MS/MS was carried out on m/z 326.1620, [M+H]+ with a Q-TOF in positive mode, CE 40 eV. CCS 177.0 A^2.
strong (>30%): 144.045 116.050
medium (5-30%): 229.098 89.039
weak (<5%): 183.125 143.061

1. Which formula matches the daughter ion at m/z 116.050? C8H6N+
2. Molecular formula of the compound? C17H19N5O2
3. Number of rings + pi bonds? 11
4. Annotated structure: CCn1cnnc1C1CN(C(=O)c2ccc(C#N)cc2C)CCO1
5. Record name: 4-[2-(4-ethyl-4H-1,2,4-triazol-3-yl)morpholine-4-carbonyl]-3-methylbenzonitrile
